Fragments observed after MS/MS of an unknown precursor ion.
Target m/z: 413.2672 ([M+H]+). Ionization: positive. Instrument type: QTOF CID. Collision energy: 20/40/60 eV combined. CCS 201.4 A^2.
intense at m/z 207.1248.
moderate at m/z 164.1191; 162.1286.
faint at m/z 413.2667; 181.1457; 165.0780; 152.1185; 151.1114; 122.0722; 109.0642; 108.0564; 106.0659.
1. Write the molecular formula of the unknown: C22H32N6O2
2. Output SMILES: CCN(CC)C(=O)C(NC(=O)NCCc1nnc2n1CCCCC2)c1ccccc1
